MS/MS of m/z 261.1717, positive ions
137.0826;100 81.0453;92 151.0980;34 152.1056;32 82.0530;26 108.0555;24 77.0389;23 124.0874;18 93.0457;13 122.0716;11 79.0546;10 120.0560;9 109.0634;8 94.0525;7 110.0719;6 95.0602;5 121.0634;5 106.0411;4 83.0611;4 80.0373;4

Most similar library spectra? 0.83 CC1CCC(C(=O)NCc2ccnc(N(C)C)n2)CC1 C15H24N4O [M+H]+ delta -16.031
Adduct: [M+H]+
Possible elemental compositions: C11H21FN4O2 (-1.7 ppm), C14H20N4O (+2.7 ppm), C14H28S2 (+4.5 ppm), C9H20F4N4 (+7.7 ppm), C7H17FN10 (+8.7 ppm); 8 CHNOPSFCl formulas within 10 ppm
Composition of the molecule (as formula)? C14H20N4O
Peak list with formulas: 137.0826 C6H9N4+; 124.0874 C6H10N3+; 108.0555 C5H6N3+; 81.0453 C4H5N2+; 77.0389 C6H5+
Assigned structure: CN(C)c1nccc(CNC(=O)C2CC2C2CC2)n1
Instrument: Bruker timsTOF Pro 2
Energy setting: 60 eV
Collision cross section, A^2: 169.1
